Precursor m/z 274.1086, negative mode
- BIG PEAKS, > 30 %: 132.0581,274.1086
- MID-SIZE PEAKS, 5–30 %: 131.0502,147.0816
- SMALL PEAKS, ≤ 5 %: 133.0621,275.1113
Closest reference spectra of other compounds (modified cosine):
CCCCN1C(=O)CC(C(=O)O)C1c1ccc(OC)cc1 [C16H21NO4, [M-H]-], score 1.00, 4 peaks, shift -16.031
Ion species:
[M-H]-
Possible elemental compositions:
C15H17NO4 (+0.4 ppm), C13H19F2NOS (+1.2 ppm), C16H18FNS (+5.4 ppm), C13H16F3NO2 (+9.3 ppm); 18 CHNOPSFCl formulas within 10 ppm
What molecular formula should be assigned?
C15H17NO4
Precursor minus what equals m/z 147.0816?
C5H5NO3
Substructures:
carboxylic acid; lactam; methoxy; benzene ring
Proposed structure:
COc1ccc(C2C(C(=O)O)CC(=O)N2C2CC2)cc1
Which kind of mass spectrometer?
Bruker timsTOF Pro 2
Collision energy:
stepped 20/40/60 eV
Collision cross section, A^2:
171.8
